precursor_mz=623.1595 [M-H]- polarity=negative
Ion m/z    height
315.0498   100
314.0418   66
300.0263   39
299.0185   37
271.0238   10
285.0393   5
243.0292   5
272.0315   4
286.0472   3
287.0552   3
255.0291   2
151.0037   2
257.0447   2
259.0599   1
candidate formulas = C24H28ClF2N10O4P (-3.4 ppm), C28H32O16 (-3.6 ppm), C39H29ClN2O2S (+4.7 ppm); 525 CHNOPSFCl formulas within 5 ppm
formula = C28H32O16
fragments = 315.0498 C16H11O7-; 314.0418 C16H10O7-; 300.0263 C15H8O7-; 299.0185 C15H7O7-; 271.0238 C14H7O6-
rdbe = 13
class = Flavonoid glycosides
np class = Shikimates and Phenylpropanoids > Flavonoids
groups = phenol, alcohol, methoxy, glycoside, benzene ring
smiles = COc1cc(-c2oc3cc(O)cc(O)c3c(=O)c2OC2OC(COC3OC(C)C(O)C(O)C3O)C(O)C(O)C2O)ccc1O
name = Narcissoside
instrument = Orbitrap ID-X
collision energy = 45% (normalized)
